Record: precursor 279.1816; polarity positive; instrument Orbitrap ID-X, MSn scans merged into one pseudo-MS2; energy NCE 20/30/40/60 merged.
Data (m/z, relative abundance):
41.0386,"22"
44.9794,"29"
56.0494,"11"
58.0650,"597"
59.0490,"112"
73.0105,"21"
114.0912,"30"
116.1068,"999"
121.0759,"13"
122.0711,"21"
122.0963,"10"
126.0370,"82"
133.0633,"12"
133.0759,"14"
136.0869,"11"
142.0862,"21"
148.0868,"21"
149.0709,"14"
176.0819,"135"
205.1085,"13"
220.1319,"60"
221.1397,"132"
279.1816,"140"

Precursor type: [M+H]+. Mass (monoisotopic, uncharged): 278.1743. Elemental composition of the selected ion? C14H23N4O2+. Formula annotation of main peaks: 221.1397 C11H17N4O+, 176.0819 C9H10N3O+, 116.1068 C6H14NO+, 59.0490 C3H7O+, 58.0650 C3H8N+. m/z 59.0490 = C3H7O+. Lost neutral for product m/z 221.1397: C3H6O. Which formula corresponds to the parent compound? C14H22N4O2. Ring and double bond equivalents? 6. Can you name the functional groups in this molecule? alcohol, tertiary amine, pyrazole. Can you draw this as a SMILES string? CCN(Cc1cc(-c2cnn(C)c2C)no1)C(C)CO.
